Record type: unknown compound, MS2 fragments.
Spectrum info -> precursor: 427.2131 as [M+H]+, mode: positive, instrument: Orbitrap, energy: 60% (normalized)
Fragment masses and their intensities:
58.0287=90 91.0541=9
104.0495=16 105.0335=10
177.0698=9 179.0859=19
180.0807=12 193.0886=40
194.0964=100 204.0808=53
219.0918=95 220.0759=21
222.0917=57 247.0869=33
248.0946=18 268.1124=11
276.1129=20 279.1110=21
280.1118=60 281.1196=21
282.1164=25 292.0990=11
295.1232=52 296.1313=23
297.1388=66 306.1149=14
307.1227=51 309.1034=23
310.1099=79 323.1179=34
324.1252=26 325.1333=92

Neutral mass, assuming [M+H]+: 427.2131 - 1.0073 = 426.2058 Da.
With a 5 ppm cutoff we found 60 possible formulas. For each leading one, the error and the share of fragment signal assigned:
C19H31F4N2O2P -0.2 ppm, 62%
C17H28FN8O2P +0.3 ppm, 79%
C26H26N4O2 +0.6 ppm, 96%
C16H24F2N10O2 +1.5 ppm, 69%
C21H27ClN8 +2.6 ppm, 64%
Since C26H26N4O2 explains more fragment intensity than any rival, it was chosen (+0.6 ppm, RDBE 16).
Explained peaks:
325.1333 C22H17N2O+, loss of C4H10N2O
310.1099 C21H14N2O+, loss of C5H13N2O
297.1388 C21H17N2+, loss of C5H10N2O2
219.0918 C15H11N2+, loss of C11H16N2O2
204.0808 C15H10N+, loss of C11H17N3O2
194.0964 C14H12N+, loss of C12H15N3O2
58.0287 C2H4NO+, loss of C24H23N3O
Output: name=MEK inhibitor; formula=C26H26N4O2; smiles=c1ccc(CN(C)C)cc1N=C(c1ccccc1)c1c(O)[nH]c2cc(C(=O)NC)ccc12
